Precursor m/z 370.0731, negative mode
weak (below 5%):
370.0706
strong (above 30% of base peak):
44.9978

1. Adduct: [M+HCOO]-
2. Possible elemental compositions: C15H17Cl2N3O (+0.1 ppm), C9H14F2N5O4P (-0.8 ppm), C8H18F3N3O3S2 (+2.2 ppm), C13H15F4NO2S (-3.3 ppm); 38 CHNOPSFCl formulas within 5 ppm
3. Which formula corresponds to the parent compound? C15H17Cl2N3O
4. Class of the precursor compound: Phenylpropanoids and polyketides > Cinnamyl alcohols
5. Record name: Diniconazole
6. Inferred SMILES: CC(C)(C)C(O)C(=Cc1ccc(Cl)cc1Cl)n1cncn1
7. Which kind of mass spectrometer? Orbitrap ID-X
8. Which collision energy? NCE 15
